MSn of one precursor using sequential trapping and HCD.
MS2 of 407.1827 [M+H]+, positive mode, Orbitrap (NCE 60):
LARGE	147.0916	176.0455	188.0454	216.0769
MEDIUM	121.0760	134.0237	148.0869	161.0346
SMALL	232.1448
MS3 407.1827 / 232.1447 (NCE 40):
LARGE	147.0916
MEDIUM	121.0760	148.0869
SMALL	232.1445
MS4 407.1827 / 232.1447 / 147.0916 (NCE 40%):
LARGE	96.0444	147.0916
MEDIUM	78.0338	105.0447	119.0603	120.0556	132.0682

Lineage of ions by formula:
C21H23N6O3+, minus C8H5N3O2 gives C13H18N3O+, minus C4H7NO gives C9H11N2+
formula: C21H22N6O3
name: 7-{4-OXO-4-[4-(2-PYRIDYL)PIPERAZINO]BUTYL}FURO[2',3':4,5]PYRROLO[1,2-D][1,2,4]TRIAZIN-8(7H)-ONE
smiles: O=C(CCCn1ncn2c(cc3occc32)c1=O)N1CCN(c2ccccn2)CC1
